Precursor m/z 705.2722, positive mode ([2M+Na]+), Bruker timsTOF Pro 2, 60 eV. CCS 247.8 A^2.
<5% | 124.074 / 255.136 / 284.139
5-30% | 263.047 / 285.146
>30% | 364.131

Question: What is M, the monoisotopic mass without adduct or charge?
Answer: 341.1409
Question: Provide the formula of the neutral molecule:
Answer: C15H23N3O4S
Question: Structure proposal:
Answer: S(C)(=O)(=O)N(C)c1cccc(CNC(=O)N2CCC(OC)C2)c1
Question: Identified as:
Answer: (3S)-3-methoxy-N-{[3-(N-methylmethanesulfonamido)phenyl]methyl}pyrrolidine-1-carboxamide
